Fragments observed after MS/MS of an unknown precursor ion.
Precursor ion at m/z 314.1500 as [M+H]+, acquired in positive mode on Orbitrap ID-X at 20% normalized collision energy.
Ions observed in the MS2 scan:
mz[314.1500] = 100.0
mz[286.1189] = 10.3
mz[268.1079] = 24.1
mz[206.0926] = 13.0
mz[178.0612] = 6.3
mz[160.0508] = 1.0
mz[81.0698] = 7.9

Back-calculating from [M+H]+, 314.1500 - 1.0073 yields a neutral mass of 313.1427 Da.
17 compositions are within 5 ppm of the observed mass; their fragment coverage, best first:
C17H19N3O3 +0.3 ppm, 100%
C10H19N9OS -1.9 ppm, 100%
C11H20N7O2P +3.6 ppm, 100%
C12H20ClN7O +3.0 ppm, 98%
Rather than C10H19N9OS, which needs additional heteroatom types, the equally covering C17H19N3O3 is selected (+0.3 ppm, RDBE 10).
Assigned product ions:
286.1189 C15H16N3O3+, loss of ethylene (C2H4)
268.1079 C15H14N3O2+, loss of ethanol (C2H6O)
206.0926 C10H12N3O2+, loss of C7H8O
178.0612 C8H8N3O2+, loss of C9H12O
81.0698 C6H9+, loss of C11H11N3O3
Candidate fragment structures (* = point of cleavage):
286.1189 *OC(=O)c1cnn2ccc(NC(=O)C3CC=CCC3)cc12
268.1079 *C(=O)c1cnn2ccc(NC(=O)C3CC=CCC3)cc12
206.0926 *Nc1ccn2ncc(C(=O)OCC)c2c1
178.0612 *Nc1ccn2ncc(C(=O)O*)c2c1
What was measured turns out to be CCOC(=O)c1cnn2ccc(NC(=O)C3CC=CCC3)cc12, i.e. C17H19N3O3.
